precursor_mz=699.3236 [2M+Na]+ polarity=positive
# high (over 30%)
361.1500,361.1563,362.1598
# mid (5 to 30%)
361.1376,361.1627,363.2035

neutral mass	338.1664
formula	C17H26N2O3S
instrument	Bruker timsTOF Pro 2
collision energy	40 eV
ccs	250.1
